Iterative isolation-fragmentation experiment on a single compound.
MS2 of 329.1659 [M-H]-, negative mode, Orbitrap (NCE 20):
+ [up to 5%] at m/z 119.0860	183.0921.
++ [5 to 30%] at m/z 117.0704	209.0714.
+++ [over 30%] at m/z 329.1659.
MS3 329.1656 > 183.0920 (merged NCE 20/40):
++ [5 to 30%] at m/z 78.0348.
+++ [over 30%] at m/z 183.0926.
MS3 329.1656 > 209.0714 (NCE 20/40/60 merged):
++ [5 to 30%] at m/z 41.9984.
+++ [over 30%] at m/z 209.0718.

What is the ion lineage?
C22H21N2O- -(C10H10O)-> C12H11N2-
C22H21N2O- -(C9H12)-> C13H9N2O-
FORMULA	C22H22N2O
SMILES	CCC(C(=O)Nc1ccc(Cc2ccncc2)cc1)c1ccccc1
NAME	2-phenyl-N-[4-(4-pyridinylmethyl)phenyl]butanamide
